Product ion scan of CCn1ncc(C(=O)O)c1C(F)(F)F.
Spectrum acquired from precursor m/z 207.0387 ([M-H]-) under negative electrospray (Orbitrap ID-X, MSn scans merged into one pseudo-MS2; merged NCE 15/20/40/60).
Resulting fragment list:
strong (>30%): 135.017 [C4H2F3N2-] 163.048 [C6H6F3N2-]
medium (5-30%): 64.007 [C3N2-] 66.999 68.050 68.996 [CF3-] 87.005 93.046 [C5H5N2-] 106.003 207.038 [C7H6F3N2O2-]
weak (<5%): 40.019 65.014 [C3HN2-] 92.995 123.036 [C6H4FN2-]
